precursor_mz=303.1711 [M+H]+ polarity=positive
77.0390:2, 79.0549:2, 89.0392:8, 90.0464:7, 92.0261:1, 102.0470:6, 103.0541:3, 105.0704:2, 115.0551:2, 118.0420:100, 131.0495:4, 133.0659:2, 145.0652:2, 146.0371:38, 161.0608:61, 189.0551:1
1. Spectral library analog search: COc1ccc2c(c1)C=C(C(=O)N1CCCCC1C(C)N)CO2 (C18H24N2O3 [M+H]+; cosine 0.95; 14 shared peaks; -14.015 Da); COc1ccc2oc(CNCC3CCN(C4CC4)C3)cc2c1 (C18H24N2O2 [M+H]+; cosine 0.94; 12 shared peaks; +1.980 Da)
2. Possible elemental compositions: C10H22N8OS (+0.3 ppm), C14H23FN2O4 (-1.2 ppm), C17H22N2O3 (+2.6 ppm), C15H24F2N2S (+3.3 ppm); 21 CHNOPSFCl formulas within 10 ppm
3. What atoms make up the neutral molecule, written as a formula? C17H22N2O3
4. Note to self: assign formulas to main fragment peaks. 161.0608 C10H9O2+, 146.0371 C9H6O2+, 118.0420 C8H6O+, 90.0464 C7H6+, 89.0392 C7H5+
5. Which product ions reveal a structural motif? 77.0390 = phenyl
6. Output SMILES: CNC1CCCN(C(=O)C2=Cc3cc(OC)ccc3OC2)C1
7. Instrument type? Bruker timsTOF Pro 2
8. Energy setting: 60 eV
9. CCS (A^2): 178.1
